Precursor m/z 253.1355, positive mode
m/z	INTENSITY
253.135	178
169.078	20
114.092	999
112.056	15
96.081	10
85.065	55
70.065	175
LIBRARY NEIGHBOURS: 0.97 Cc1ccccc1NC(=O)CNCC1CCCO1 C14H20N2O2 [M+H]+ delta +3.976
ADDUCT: [M+H]+
NEUTRAL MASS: 252.1274
FORMULA: C13H17FN2O2
SMILES: O=C(CNCC1CCCO1)Nc1ccc(F)cc1
INSTRUMENT: Bruker timsTOF Pro 2
COLLISION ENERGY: 20 eV
CCS: 161.7
